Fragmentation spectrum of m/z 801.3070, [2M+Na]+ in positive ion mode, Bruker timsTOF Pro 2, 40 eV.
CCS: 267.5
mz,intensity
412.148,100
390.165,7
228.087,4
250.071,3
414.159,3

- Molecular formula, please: C19H23N3O6
- Report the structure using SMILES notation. CCOc1ccc(-c2noc(CCC(=O)N3CCOC(CC(=O)O)C3)n2)cc1
